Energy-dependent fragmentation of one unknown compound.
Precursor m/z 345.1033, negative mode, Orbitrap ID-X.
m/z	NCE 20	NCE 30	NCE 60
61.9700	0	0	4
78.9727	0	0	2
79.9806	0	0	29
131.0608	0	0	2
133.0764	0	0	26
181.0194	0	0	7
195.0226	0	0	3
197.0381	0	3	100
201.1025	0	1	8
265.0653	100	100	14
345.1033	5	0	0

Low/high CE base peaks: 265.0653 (C12H13N2O3S-) / 197.0381 (C8H9N2O2S-).
ADDUCT	[M-H]-
FRAGMENTS	265.0653 C12H13N2O3S-, 197.0381 C8H9N2O2S-, 79.9806 H2NO2S-
FORMULA	C16H18N4O3S
SMILES	c1cn[nH]c1CNS(=O)(=O)c1ccc2c(c1)N(C(=O)C1CC1)CC2
